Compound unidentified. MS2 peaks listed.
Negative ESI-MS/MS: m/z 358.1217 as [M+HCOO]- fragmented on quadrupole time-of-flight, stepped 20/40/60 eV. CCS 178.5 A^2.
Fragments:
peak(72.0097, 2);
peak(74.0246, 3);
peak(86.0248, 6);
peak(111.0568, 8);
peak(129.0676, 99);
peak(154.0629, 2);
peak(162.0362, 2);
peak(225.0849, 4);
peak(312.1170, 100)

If [M+HCOO]- is correct, the neutral compound is 358.1217 - 44.9982 = 313.1235 Da.
Mass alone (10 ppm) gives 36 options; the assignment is C14H17F2N3O3, error -1.0 ppm, RDBE 7.
Observed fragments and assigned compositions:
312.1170 C14H16F2N3O3-, loss of formic acid from the adduct (CH2O2)
225.0849 C11H11F2N2O-, loss of C4H7NO4
129.0676 C5H9N2O2-, loss of C10H9F2NO3
111.0568 C5H7N2O-, loss of C10H11F2NO4
86.0248 C3H4NO2-, loss of C12H14F2N2O3
Fragments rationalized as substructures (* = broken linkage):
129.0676 *N1CCOC(C(N)=O)C1
Note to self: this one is CC(NC(=O)N1CCOC(C(N)=O)C1)c1cccc(F)c1F, C14H17F2N3O3.
